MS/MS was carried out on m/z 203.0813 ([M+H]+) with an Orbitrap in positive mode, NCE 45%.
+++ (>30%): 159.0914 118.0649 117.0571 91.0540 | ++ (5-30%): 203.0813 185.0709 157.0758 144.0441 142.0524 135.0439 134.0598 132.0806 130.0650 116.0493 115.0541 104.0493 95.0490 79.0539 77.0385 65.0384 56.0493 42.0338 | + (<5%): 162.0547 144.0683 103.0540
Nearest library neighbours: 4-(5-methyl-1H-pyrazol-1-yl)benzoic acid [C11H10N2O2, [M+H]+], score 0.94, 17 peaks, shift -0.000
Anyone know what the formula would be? C11H10N2O2
Annotation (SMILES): O=C(O)c1cccc(-n2ccc(C)n2)c1
